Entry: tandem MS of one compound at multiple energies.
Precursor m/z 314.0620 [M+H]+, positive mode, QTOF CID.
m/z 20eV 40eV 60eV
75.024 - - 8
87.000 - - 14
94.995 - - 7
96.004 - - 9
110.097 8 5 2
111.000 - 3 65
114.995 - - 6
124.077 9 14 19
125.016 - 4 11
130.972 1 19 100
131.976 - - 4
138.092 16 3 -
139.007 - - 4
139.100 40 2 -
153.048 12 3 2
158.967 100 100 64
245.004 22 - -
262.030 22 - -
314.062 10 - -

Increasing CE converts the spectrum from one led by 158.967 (C6H4ClOS+) to one led by 130.972 (C5H4ClS+).
{"fragments": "262.030 C10H13ClNO3S+, 245.004 C10H10ClO3S+, 158.967 C6H4ClOS+, 139.100 C8H13NO+, 138.092 C8H12NO+, 130.972 C5H4ClS+, 125.016 C7H6Cl+, 124.077 C7H10NO+", "formula": "C14H16ClNO3S", "name": "N-(but-3-yn-2-yl)-2-(4-chlorobenzenesulfonyl)-2-methylpropanamide", "smiles": "N(C(=O)C(C)(C)S(=O)(=O)c1ccc(Cl)cc1)C(C)C#C"}
